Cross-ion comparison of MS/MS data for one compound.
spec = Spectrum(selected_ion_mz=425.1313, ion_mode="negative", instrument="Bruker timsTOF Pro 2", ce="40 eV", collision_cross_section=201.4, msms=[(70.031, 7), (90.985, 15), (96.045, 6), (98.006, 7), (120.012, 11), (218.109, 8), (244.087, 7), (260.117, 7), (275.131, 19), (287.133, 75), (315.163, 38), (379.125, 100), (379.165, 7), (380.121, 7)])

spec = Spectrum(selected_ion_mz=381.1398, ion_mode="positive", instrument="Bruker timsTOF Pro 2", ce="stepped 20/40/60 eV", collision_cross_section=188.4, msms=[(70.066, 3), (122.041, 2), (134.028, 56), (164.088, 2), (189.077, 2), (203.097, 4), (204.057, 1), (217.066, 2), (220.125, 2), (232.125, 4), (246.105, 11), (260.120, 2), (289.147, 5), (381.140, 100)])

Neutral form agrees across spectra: 380.1331 from 425.1313 as [M+HCOO]-, 380.1325 from 381.1398 as [M+H]+.
FORMULA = C17H21FN4O3S
FRAGMENTS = from the [M+HCOO]- precursor, 379.125 C17H20FN4O3S-; 315.163 C17H20FN4O-; 275.131 C14H16FN4O-; 120.012 C3H6NO2S-; 90.985 C2H3O2S-
SMILES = CCCc1c(NC(=O)CN2CCCS2(=O)=O)cnn1-c1ccc(F)cc1
